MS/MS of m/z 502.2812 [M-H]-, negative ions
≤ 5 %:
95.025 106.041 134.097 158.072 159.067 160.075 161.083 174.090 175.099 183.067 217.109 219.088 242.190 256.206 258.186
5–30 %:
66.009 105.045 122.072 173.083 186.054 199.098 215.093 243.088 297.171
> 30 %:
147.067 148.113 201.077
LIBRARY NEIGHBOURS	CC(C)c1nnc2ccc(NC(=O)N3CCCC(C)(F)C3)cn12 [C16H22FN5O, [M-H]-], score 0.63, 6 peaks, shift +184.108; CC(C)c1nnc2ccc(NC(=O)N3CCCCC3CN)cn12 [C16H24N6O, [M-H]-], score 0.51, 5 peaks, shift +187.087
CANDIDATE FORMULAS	C19H43F2N7O2S2 (-0.6 ppm), C23H48Cl2FN3OS (+1.1 ppm), C29H37N5O3 (-2.3 ppm), C22H43ClN7O2P (-3.9 ppm), C26H38FN5O4 (-4.6 ppm); 66 CHNOPSFCl formulas within 5 ppm
FORMULA	C29H37N5O3
PRECURSOR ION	C29H36N5O3-
CLASS	Triazolopyrimidines
NAME	Filibuvir
SMILES	CCc1cc(CCC2(C3CCCC3)CC(O)=C(Cc3nc4nc(C)cc(C)n4n3)C(=O)O2)cc(CC)n1
INSTRUMENT	Orbitrap ID-X
COLLISION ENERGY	NCE 60%
